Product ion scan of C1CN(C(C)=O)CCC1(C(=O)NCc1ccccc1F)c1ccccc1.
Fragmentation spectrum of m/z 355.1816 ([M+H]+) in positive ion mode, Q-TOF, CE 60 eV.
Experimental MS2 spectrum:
128.063(1000)(C10H8+) 143.086(343) 131.086(279)(C10H11+) 91.055(272) 109.045(252)(C7H6F+) 127.055(158)(C10H7+) 115.055(151) 72.045(110)(C3H6NO+)
Ion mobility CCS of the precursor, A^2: 179.7
